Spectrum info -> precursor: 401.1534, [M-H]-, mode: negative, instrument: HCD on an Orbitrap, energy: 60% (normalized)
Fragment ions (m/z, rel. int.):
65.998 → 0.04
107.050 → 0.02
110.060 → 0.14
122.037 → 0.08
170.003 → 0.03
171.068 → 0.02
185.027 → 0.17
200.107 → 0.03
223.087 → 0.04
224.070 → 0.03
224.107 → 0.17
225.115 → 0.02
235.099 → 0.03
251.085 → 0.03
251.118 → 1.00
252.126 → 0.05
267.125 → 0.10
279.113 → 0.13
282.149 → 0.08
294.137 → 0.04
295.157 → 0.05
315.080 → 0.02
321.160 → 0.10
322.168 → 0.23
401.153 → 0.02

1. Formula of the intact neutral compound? C21H26N2O4S
2. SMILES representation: COc1ccc(S(=O)(=O)Nc2ccc3c(c2)CCCN3C(=O)C(C)C)cc1C
